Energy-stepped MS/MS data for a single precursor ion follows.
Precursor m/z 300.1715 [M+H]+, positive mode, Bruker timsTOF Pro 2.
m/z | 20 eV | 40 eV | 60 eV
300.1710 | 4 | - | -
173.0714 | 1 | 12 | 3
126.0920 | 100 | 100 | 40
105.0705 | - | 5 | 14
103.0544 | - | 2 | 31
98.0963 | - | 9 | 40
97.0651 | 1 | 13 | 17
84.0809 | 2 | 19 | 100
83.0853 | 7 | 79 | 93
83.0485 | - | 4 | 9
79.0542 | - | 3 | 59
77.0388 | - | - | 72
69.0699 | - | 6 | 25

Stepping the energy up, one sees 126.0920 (C7H12NO+) lose its lead to 84.0809 (C5H10N+).
- Major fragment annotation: 173.0714 C10H9N2O+; 126.0920 C7H12NO+; 105.0705 C8H9+; 103.0544 C8H7+; 98.0963 C6H12N+; 97.0651 C6H9O+; 84.0809 C5H10N+; 83.0853 C6H11+
- Which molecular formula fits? C17H21N3O2
- Top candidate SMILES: CCc1ccc(-c2noc(C(=O)N3CCC(C)CC3)n2)cc1
- Structure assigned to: 1-[3-(4-ethylphenyl)-1,2,4-oxadiazole-5-carbonyl]-4-methylpiperidine
